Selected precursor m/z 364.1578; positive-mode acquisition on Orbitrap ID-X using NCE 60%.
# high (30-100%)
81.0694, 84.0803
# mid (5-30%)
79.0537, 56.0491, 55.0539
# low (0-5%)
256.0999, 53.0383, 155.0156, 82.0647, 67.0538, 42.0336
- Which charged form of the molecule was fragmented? [M+H]+
- Annotated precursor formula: C19H26NO4S+
- Formula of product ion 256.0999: C12H18NO3S+
- Mass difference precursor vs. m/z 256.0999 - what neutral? C7H8O
- What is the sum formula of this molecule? C19H25NO4S
- SMILES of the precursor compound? COc1ccc(S(=O)(=O)C2CCN(C(=O)C3CC=CCC3)CC2)cc1
